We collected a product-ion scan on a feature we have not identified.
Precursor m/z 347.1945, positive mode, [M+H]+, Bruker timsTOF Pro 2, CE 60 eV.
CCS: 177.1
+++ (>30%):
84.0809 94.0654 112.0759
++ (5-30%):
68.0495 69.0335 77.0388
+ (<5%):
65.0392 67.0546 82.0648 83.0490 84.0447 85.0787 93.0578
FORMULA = C17H25F3N2O2
NAME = N-(cyclobutylmethyl)-1-cyclopropanecarbonyl-N-(2,2,2-trifluoroethyl)piperidine-4-carboxamide
SMILES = C1CN(C(=O)C2CC2)CCC1C(=O)N(CC1CCC1)CC(F)(F)F
